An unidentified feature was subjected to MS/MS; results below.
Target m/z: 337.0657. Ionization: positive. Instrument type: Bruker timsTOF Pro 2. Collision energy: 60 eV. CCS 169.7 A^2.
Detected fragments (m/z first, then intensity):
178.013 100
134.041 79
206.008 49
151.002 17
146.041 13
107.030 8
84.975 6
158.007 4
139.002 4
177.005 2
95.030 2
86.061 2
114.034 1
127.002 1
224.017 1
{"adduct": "[M+H]+", "formula": "C15H13FN2O4S", "smiles": "O=C(O)C1CN(C(=O)c2csc(-c3ccccc3F)n2)CCO1"}
